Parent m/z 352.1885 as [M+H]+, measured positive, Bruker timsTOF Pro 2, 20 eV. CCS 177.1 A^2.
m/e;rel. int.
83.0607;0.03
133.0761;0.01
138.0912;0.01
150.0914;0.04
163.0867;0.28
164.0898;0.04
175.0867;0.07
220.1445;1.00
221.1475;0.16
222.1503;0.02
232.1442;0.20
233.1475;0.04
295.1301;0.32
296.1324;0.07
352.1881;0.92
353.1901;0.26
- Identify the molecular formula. C18H21N7O
- Elucidated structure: N1(C2CC2)C(=O)CCC(CNc2nccc(C#N)n2)C1c1nccn1C
